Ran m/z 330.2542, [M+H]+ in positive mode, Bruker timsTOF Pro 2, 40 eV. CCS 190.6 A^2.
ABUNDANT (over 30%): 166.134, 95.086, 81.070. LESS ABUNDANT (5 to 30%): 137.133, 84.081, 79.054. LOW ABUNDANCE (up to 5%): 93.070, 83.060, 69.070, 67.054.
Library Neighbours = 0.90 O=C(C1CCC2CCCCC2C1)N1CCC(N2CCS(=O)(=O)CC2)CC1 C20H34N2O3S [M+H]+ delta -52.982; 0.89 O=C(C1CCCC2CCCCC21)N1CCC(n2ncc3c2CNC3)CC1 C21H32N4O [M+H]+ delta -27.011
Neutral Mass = 329.2467
Formula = C20H31N3O
Fragments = 166.134 C9H16N3+; 137.133 C10H17+; 95.086 C7H11+; 84.081 C5H10N+; 81.070 C6H9+
Diagnostic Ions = 84.081 = tetrahydropyridinium (piperidine type)
Rdbe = 7
Smiles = C(=O)(C1CCC2CCCCC2C1)N1CCC(c2ccnn2C)CC1
Name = 1-(decahydronaphthalene-2-carbonyl)-4-(1-methyl-1H-pyrazol-5-yl)piperidine
